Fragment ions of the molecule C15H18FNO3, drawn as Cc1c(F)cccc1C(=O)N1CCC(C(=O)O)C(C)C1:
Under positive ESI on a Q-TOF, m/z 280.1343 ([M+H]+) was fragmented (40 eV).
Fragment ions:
83.0294 <0.06>
109.0454 <0.76>
137.0406 <1.00>
